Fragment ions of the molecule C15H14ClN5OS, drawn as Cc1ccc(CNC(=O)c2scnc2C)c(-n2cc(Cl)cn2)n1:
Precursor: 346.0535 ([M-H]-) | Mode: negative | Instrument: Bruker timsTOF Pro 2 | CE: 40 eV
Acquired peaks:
    70.997[100]
    98.008[69] "C4H4NS-"
    100.989[6]
    100.993[19]
    100.997[4]
    184.050[3]
